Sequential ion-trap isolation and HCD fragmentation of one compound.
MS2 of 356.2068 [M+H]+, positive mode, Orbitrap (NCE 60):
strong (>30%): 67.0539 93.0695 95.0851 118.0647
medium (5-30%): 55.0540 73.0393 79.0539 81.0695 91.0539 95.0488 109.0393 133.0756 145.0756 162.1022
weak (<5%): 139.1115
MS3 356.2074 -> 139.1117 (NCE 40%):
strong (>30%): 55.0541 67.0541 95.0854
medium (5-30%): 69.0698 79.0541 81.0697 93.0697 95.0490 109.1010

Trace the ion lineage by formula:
C19H26N5O2+ -(C10H11N5O)-> C9H15O+
Formula	C19H25N5O2
Smiles	Cc1ccc(-c2nnn(CC(=O)NC3CCCC34CCOCC4)n2)cc1
